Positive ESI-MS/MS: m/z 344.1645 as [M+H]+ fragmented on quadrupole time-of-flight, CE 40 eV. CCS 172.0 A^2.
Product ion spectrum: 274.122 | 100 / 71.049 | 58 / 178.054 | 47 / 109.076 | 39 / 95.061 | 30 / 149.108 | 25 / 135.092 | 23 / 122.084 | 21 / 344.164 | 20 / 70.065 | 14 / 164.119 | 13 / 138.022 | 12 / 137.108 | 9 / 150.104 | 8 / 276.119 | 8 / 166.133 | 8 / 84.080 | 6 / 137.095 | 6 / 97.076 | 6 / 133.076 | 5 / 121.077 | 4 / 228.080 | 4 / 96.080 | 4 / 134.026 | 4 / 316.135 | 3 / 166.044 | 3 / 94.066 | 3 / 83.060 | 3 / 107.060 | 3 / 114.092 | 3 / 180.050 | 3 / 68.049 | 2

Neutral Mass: 343.1566
Precursor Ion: C15H26N3O4S+
Fragments: 274.122 C11H20N3O3S+; 178.054 C6H12NO3S+; 109.076 C6H9N2+; 95.061 C5H7N2+; 71.049 C4H7O+
Formula: C15H25N3O4S
Rdbe: 5
Groups: sulfonamide, piperidine, pyrazole
Name: 3-(1-methyl-1H-pyrazol-5-yl)-1-[2-(oxolan-3-yloxy)ethanesulfonyl]piperidine
Smiles: Cn1nccc1C1CCCN(S(=O)(=O)CCOC2CCOC2)C1
